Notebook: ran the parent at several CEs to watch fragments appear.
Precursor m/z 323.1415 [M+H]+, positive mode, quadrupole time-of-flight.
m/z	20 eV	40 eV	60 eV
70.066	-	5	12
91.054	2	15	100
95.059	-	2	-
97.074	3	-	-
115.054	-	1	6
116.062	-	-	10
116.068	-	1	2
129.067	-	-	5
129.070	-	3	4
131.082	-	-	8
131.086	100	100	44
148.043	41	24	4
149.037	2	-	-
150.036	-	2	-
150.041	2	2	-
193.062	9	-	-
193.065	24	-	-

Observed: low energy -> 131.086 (C10H11+) base peak; high energy -> 91.054 (C7H7+) base peak.
Which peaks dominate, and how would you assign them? 148.043 C5H10NO2S+; 131.086 C10H11+; 91.054 C7H7+; 70.066 C4H8N+. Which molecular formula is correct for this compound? C16H22N2O3S. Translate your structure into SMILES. CS(=O)(=O)N1CCCC1C(=O)NC1CCCc2ccccc21.
